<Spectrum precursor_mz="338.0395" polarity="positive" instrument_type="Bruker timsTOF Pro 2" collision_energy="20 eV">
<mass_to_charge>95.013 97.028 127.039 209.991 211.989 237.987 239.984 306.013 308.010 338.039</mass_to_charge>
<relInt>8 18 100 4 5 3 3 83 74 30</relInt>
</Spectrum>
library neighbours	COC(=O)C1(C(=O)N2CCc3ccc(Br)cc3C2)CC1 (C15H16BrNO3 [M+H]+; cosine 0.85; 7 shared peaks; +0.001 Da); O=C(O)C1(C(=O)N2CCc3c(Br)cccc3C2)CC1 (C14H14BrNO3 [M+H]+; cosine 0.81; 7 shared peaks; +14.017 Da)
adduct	[M+H]+
formula	C15H16BrNO3
precursor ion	C15H17BrNO3+
fragments	306.013 C14H13BrNO2+, 237.987 C10H9BrNO+, 209.991 C9H9BrN+, 127.039 C6H7O3+, 97.028 C5H5O2+, 95.013 C5H3O2+
groups	ester, amide, methoxy, benzene ring, aryl bromide
smiles	COC(=O)C1(C(=O)N2CCc3cccc(Br)c3C2)CC1
